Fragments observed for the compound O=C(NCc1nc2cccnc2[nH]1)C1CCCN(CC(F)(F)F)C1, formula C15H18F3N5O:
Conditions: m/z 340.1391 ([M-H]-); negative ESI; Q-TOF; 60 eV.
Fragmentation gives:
TALL (30-100%): 118.041 [C6H4N3-]; 147.068 [C7H7N4-]
MEDIUM (5-30%): 131.048; 149.071
SHORT (0-5%): 91.031; 169.078; 169.080 [C8H10FN2O-]
